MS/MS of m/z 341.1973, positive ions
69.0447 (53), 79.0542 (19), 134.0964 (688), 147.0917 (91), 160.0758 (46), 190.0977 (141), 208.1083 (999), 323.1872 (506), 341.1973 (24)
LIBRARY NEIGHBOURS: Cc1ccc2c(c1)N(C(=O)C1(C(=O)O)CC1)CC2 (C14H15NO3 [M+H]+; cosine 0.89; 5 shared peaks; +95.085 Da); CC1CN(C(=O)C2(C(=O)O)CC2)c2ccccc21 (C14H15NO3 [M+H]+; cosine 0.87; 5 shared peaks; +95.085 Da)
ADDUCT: [M+H]+
FORMULA: C19H24N4O2
FRAGMENTS: 323.1872 C19H23N4O+, 208.1083 C10H14N3O2+, 134.0964 C9H12N+
RDBE: 10
GROUPS: alcohol, urea, benzene ring, pyrazole
SMILES: O=C(NC1CC(Cn2cccn2)CC1O)N1CCCc2ccccc21
INSTRUMENT: Orbitrap ID-X
COLLISION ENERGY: NCE 20
